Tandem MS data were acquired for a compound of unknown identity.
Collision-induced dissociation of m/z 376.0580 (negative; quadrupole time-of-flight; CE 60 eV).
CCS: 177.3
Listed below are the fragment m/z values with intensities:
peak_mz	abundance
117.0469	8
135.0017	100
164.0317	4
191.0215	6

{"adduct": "[M+HCOO]-", "formula": "C13H12F3N3O2S", "rdbe": "8", "groups": "amide; alcohol; pyridine; piperidine; thiazole; trifluoromethyl", "smiles": "O=C(c1nc2cnccc2s1)N1CCCC(O)(C(F)(F)F)C1", "name": "1-{[1,3]thiazolo[4,5-c]pyridine-2-carbonyl}-3-(trifluoromethyl)piperidin-3-ol"}
